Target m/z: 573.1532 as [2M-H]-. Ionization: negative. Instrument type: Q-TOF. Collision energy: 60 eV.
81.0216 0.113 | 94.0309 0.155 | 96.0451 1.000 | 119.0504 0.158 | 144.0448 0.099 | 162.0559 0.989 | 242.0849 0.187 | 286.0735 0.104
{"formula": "C15H13NO5", "precursor_ion": "C30H25N2O10-", "smiles": "O=C(O)c1ccc(CNC(=O)C2Cc3ccccc3O2)o1"}
